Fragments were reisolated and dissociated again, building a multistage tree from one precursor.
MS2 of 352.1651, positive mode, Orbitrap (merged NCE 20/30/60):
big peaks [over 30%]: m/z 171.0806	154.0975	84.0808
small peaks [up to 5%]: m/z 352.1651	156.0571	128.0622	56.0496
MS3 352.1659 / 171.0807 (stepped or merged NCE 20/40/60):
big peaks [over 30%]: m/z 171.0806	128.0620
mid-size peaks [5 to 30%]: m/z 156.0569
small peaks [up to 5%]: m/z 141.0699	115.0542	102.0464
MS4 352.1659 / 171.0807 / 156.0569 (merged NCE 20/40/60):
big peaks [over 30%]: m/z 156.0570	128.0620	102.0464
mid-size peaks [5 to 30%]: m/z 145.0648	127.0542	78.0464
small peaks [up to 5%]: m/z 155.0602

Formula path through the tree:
C20H22N3O3+, minus C8H11N3O2 gives C12H11O+, minus CH3 gives C11H8O+
So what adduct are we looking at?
[M+H]+
Empirical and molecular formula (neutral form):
C20H21N3O3
Tentative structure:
COc1ccc2cccc(CC(=O)N3CCCCC3c3ncon3)c2c1
